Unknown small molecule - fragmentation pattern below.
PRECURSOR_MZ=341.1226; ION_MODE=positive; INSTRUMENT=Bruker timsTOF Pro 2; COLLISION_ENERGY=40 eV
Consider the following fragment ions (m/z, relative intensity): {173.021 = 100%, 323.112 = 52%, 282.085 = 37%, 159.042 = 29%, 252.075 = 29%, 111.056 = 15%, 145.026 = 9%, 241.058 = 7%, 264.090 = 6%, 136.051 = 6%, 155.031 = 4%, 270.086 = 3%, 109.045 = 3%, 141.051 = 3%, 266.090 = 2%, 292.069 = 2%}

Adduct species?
[M+H]+
What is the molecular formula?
C15H15F3N4O2
Translate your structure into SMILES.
CNC(=O)Cn1nc(NC(=O)c2ccc(C(F)F)c(F)c2)cc1C
